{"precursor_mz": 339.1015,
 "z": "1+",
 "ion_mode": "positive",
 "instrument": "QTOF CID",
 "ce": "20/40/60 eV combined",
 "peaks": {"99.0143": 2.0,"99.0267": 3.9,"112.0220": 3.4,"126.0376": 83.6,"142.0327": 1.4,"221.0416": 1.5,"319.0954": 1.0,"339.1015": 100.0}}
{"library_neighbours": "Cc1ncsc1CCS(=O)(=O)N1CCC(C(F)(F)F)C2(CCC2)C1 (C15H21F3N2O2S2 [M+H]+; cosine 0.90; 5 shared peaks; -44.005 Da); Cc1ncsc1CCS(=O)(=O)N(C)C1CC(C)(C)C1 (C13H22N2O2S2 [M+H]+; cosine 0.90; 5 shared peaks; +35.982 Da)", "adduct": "[M+H]+", "neutral_mass": "338.0934", "candidate_formulas": "C13H20F2N2O2S2 (+2.4 ppm), C8H13ClF2N10O (+3.5 ppm), C11H17F2N4O4P (-3.9 ppm), C17H19ClO5 (+6.3 ppm), C11H14N8O3S (+9.7 ppm); 95 CHNOPSFCl formulas within 10 ppm", "formula": "C13H20F2N2O2S2", "fragments": "126.0376 C6H8NS+, 112.0220 C5H6NS+", "groups": "sulfonamide; thiazole", "smiles": "c1nc(C)c(CCS(=O)(=O)N(C)C2CCC(F)(F)CC2)s1"}
